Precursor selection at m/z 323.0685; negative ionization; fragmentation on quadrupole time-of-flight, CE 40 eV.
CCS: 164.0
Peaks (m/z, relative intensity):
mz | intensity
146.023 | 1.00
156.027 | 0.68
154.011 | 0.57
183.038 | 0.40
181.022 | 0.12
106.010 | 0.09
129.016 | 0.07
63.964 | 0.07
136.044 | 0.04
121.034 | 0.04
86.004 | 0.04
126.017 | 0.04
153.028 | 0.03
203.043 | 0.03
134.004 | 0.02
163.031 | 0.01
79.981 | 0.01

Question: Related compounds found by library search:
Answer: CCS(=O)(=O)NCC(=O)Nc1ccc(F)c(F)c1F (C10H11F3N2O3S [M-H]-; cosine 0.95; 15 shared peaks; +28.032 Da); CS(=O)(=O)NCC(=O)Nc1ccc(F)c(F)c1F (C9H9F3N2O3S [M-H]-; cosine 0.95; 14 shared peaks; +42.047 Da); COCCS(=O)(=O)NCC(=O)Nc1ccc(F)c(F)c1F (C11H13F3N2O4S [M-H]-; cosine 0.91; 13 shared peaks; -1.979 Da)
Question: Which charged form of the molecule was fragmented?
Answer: [M-H]-
Question: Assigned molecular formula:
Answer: C12H15F3N2O3S
Question: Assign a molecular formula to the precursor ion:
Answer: C12H14F3N2O3S-
Question: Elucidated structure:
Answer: CCCCS(=O)(=O)NCC(=O)Nc1ccc(F)c(F)c1F
